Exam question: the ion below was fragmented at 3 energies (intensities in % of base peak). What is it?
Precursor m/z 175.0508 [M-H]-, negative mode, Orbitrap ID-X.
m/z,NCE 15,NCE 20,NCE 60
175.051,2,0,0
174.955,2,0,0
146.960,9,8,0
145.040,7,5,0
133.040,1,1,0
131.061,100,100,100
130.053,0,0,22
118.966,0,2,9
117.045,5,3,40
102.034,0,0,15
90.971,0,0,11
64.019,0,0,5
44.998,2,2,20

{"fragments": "131.061 C8H7N2-; 130.053 C8H6N2-; 117.045 C7H5N2-; 102.034 C7H4N-; 44.998 CHO2-", "formula": "C9H8N2O2", "name": "2-(1H-indazol-3-yl)acetic acid", "smiles": "O=C(O)Cc1[nH]nc2ccccc12"}
